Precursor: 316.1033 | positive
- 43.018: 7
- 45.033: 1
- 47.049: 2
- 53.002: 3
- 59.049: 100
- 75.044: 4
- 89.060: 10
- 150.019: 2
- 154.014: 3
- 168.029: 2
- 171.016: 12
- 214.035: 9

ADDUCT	[M+H]+
FORMULA	C13H17NO8
SMILES	COC(=O)c1c(OC)c(=O)c(C(=O)O)cn1CC(OC)OC
INSTRUMENT	Orbitrap ID-X
COLLISION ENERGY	60% (normalized)
